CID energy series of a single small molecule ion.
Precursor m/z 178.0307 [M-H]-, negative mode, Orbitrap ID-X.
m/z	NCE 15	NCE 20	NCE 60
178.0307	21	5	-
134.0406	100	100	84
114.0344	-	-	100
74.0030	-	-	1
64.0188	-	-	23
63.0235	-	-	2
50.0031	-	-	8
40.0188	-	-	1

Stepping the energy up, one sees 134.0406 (C8H5FN-) lose its lead to 114.0344 (C8H4N-).
fragments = 134.0406 C8H5FN-; 114.0344 C8H4N-
formula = C9H6FNO2
smiles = O=C(O)c1cc2cc(F)ccc2[nH]1
name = 5-Fluoroindole-2-carboxylic acid
